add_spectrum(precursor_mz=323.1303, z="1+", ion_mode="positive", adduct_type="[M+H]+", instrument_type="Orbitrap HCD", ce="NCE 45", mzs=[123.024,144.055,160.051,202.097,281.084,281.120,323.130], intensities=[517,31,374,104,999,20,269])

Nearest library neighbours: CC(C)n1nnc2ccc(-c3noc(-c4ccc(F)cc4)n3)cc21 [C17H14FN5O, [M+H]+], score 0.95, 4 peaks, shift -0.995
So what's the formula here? C18H15FN4O
Assign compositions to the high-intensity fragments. 281.084 C15H10FN4O+
Detected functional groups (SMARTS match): benzene ring, imidazole, aryl fluoride
Resolved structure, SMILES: CCCn1cnc2ccc(-c3noc(-c4ccccc4F)n3)cc21
Library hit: 6-[5-(2-FLUOROPHENYL)-1,2,4-OXADIAZOL-3-YL]-1-PROPYL-1H-1,3-BENZODIAZOLE
